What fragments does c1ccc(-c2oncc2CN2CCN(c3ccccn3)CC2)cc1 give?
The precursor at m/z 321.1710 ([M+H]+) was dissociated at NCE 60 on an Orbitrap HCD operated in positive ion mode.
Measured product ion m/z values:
over 30%:
105.0332
5 to 30%:
80.0128 [C4H2NO+] / 95.0489 / 103.0540 / 121.0759 [C7H9N2+] / 158.0601 [C10H8NO+]
up to 5%:
52.0180 [C3H2N+] / 91.0540 / 95.0601 [C5H7N2+] / 104.0493 [C7H6N+]
